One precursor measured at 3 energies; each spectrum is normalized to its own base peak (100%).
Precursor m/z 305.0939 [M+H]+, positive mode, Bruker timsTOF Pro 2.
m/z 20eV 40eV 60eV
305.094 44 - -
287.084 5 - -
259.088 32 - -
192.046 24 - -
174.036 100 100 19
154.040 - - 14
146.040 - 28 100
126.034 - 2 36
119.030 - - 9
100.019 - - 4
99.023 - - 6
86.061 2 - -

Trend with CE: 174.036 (C10H5FNO+) dominant early, 146.040 (C9H5FN+) dominant late.
1. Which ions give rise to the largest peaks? 259.088 C14H12FN2O2+; 174.036 C10H5FNO+; 146.040 C9H5FN+; 126.034 C9H4N+
2. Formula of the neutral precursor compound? C15H13FN2O4
3. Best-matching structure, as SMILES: O=C(O)C1COCCN1C(=O)c1cc(F)cc2cccnc12
